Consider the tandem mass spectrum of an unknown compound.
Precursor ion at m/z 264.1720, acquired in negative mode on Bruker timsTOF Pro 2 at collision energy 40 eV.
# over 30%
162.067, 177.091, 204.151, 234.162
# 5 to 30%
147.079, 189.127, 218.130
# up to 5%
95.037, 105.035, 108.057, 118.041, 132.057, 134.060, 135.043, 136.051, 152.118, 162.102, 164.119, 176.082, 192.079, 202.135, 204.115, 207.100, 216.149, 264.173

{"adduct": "[M-H]-", "precursor_ion": "C14H22N3O2-", "fragments": "234.162 C13H20N3O-, 218.130 C12H16N3O-, 204.151 C12H18N3-, 162.067 C8H8N3O-, 132.057 C7H6N3-", "neutral_losses": "CH2O (formaldehyde) to 234.162", "formula": "C14H23N3O2", "smiles": "O=C(Nc1cc(CC(C)(C)C)nn1C)C1(C)COC1"}
